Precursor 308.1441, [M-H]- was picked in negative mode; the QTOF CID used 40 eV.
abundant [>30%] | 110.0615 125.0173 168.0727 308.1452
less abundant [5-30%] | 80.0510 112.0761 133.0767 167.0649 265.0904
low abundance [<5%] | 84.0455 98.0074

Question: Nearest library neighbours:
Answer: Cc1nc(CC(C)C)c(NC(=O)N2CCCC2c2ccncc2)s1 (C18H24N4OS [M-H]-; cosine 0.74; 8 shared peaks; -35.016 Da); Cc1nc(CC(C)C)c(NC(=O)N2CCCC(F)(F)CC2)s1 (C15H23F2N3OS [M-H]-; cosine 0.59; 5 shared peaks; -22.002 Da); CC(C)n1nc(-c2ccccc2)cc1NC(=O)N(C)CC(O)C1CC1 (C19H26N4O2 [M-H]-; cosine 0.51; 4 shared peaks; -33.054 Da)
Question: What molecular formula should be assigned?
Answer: C15H23N3O2S
Question: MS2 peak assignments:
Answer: 168.0727 C8H12N2S-; 125.0173 C5H5N2S-; 112.0761 C6H10NO-; 110.0615 C6H8NO-; 80.0510 C5H6N-
Question: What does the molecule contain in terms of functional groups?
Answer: urea; morpholine; pyrrolidine; thiazole
Question: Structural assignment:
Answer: C1CC2COCC1N2C(=O)Nc1sc(C)nc1CC(C)C
Question: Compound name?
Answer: N-[2-methyl-4-(2-methylpropyl)-1,3-thiazol-5-yl]-3-oxa-8-azabicyclo[3.2.1]octane-8-carboxamide
